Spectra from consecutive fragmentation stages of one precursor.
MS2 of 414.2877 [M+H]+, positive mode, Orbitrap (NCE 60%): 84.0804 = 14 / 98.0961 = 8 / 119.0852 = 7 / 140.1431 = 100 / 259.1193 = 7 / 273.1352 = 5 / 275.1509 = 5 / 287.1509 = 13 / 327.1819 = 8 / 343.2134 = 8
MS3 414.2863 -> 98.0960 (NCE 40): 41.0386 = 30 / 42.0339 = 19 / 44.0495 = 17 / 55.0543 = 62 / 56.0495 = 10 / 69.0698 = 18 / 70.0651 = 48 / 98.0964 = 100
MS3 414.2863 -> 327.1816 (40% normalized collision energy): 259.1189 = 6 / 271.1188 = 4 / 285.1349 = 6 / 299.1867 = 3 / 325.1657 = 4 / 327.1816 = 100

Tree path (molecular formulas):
C23H36N5O2+ -(C17H24N4O2)-> C6H12N+
C23H36N5O2+ -(C5H13N)-> C18H23N4O2+
From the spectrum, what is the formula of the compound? C23H35N5O2
Structure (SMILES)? COc1cc2nc(N3CCCC3)nc(NCCCCCN3CCCC3)c2cc1OC
